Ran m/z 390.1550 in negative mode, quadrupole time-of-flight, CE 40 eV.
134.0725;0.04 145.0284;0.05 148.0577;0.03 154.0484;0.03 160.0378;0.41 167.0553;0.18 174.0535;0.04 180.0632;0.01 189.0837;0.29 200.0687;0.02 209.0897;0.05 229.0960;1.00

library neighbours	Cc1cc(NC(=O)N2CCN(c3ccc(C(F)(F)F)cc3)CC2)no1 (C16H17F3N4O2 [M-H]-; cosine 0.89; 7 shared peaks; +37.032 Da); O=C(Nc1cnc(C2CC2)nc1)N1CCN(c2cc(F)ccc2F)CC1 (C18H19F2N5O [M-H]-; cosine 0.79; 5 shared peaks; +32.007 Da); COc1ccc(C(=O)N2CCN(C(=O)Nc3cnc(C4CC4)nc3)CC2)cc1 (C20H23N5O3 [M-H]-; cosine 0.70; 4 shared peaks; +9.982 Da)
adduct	[M-H]-
candidate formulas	C19H20F3N5O (+0.7 ppm), C12H30ClN5O5S (-8.5 ppm), C24H22FNO3 (+10.0 ppm); 97 CHNOPSFCl formulas within 10 ppm
formula	C19H20F3N5O
smiles	O=C(Nc1cnc(C2CC2)nc1)N1CCN(c2ccc(C(F)(F)F)cc2)CC1
name	N-(2-cyclopropylpyrimidin-5-yl)-4-[4-(trifluoromethyl)phenyl]piperazine-1-carboxamide
